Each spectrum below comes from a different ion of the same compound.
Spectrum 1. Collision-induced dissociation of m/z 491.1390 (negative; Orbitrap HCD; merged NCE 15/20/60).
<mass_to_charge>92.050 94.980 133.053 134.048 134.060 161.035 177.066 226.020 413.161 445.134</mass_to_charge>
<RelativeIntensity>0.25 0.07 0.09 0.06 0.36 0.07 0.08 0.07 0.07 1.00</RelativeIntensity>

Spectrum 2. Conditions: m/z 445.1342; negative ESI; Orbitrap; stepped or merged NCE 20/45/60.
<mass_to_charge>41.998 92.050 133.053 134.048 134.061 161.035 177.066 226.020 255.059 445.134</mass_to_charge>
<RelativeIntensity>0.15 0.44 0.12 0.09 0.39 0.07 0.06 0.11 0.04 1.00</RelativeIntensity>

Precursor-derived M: 446.1408 from 491.1390 as [M+HCOO]-; 446.1415 from 445.1342 as [M-H]-.
Q: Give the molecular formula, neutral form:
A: C24H22N4O3S
Q: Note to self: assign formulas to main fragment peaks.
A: from the [M+HCOO]- precursor, 445.134 C24H21N4O3S-; 413.161 C24H21N4O3-; 177.066 C9H9N2O2-; 134.060 C8H8NO-; 92.050 C6H6N-
Q: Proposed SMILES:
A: CCN1C(=O)c2cccnc2Sc2cc(CNC(=O)c3ccc(NC(C)=O)cc3)ccc21
Q: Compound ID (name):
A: 4-ACETAMIDO-N-[(6-ETHYL-5-OXO-5,6-DIHYDROPYRIDO[2,3-B][1,5]BENZOTHIAZEPIN-9-YL)METHYL]BENZAMIDE
